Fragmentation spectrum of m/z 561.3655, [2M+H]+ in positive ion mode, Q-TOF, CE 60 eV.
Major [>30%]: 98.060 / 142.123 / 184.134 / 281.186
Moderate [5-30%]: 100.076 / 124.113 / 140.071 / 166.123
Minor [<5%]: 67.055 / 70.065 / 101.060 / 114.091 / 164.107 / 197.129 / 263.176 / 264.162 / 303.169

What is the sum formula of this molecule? C15H24N2O3
Label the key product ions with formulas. 281.186 C15H25N2O3+, 184.134 C10H18NO2+, 166.123 C10H16NO+, 142.123 C8H16NO+, 140.071 C7H10NO2+, 124.113 C8H14N+, 100.076 C5H10NO+, 98.060 C5H8NO+
Are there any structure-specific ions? 100.076 = methylene-morpholinium
Ring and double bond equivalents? 5
Structure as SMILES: CC1CN(C(=O)CC2CCCC(=O)N2)CC2(CCC2)O1
